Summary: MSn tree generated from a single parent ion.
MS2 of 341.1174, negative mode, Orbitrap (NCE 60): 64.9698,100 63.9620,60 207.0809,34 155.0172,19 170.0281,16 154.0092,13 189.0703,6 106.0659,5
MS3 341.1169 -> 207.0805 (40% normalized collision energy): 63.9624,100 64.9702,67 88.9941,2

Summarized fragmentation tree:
C15H21N2O5S- -(C8H6O2)-> C7H15N2O3S-
What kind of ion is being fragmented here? [M-H]-
Which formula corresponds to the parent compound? C15H22N2O5S
Structural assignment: Cc1cc(C(=O)O)ccc1S(=O)(=O)NCCN1CCCOCC1
